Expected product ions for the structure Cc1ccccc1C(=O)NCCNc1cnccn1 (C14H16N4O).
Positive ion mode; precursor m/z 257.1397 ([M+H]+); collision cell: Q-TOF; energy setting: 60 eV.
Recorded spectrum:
m/z 65.039,9 | 91.055,100 "C7H7+" | 119.050,7 "C8H7O+"
CCS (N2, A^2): 160.2
